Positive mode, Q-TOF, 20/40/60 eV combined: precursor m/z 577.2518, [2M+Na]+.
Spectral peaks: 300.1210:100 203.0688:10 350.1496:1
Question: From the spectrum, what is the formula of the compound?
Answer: C15H19NO4
Question: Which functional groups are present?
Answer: carboxylic acid; amide; benzene ring
Question: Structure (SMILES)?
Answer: c1(C)cc(C)ccc1OCC(=O)NC1(C(=O)O)CCC1
